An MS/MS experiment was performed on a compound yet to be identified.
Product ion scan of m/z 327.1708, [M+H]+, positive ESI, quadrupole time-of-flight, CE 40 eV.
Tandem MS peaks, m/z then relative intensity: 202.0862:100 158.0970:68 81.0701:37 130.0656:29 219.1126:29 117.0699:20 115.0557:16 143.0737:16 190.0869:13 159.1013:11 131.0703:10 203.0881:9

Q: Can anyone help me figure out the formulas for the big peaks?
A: 202.0862 C12H12NO2+, 158.0970 C11H12N+, 81.0701 C6H9+
Q: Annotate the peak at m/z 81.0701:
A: C6H9+
Q: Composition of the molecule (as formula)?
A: C19H22N2O3
Q: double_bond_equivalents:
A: 10
Q: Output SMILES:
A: O=C(C1CC=CCC1)N1CCc2c(cccc2N2CCOC2=O)C1
Q: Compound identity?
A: 3-[2-(cyclohex-3-ene-1-carbonyl)-1,2,3,4-tetrahydroisoquinolin-5-yl]-1,3-oxazolidin-2-one
